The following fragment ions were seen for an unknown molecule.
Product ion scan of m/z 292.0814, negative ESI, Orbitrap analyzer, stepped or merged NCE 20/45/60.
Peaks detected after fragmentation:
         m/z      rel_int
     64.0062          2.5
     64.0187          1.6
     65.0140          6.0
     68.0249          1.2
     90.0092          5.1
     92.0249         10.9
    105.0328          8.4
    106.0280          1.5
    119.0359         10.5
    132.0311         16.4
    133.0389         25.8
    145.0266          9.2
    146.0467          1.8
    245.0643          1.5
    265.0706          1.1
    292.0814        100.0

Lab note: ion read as [M-H]-, so M = 292.0814 + 1.0073 = 293.0887 Da.
Formula: C13H10F3N5, -0.5 ppm, RDBE 10 (one of 18 candidates at 5 ppm).
Peak-by-peak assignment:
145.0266 C7H4F3-, loss of C6H5N5
133.0389 C5H3N5-, loss of C8H6F3
132.0311 C5H2N5-, loss of C8H7F3
119.0359 C5H3N4-, loss of C8H6F3N
For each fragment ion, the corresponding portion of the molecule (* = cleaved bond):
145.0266 *c1cccc(C(F)(F)F)c1
133.0389 *Nc1ncnc2[nH]ncc12
132.0311 *Nc1ncnc2[nH]ncc12
119.0359 *c1ncnc2[nH]ncc12
The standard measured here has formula C13H10F3N5 and structure FC(F)(F)c1cccc(CNc2ncnc3[nH]ncc23)c1.
